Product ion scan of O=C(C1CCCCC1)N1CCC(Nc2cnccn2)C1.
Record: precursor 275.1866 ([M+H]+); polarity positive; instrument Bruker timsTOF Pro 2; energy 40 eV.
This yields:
strong (>30%): 83.086 165.114 148.087 120.056
medium (5-30%): 70.066 136.087 96.056 137.083
weak (<5%): 98.072 133.064 68.050
